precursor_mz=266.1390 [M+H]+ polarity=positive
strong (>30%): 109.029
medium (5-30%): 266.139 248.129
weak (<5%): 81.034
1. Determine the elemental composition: C14H19NO4
2. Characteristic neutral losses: H2O (water) to 248.129
3. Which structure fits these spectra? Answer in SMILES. C1CCN(C(=O)c2occc2C)CC1CCC(=O)O
4. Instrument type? Bruker timsTOF Pro 2
5. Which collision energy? 20/40/60 eV combined
6. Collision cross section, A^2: 156.9
